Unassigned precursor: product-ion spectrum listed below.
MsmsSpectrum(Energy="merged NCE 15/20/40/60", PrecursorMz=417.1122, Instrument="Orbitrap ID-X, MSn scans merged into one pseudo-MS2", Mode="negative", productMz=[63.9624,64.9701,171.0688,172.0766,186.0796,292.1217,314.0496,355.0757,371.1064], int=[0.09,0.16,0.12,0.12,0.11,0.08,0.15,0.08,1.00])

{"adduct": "[M+HCOO]-", "neutral_mass": "372.1144", "precursor_ion": "C20H21N2O6S-", "formula": "C19H20N2O4S", "rdbe": "11", "name": "4-(3,5-DIMETHYL-1,2-OXAZOL-4-YL)-N-[(4-METHOXYPHENYL)METHYL]BENZENE-1-SULFONAMIDE", "smiles": "COc1ccc(CNS(=O)(=O)c2ccc(-c3c(C)noc3C)cc2)cc1"}
